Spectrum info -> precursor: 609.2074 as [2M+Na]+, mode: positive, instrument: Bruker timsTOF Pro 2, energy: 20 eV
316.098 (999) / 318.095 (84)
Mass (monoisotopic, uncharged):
293.1086
Elemental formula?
C15H19NO3S
For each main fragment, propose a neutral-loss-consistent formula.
316.098 C15H19NNaO3S+
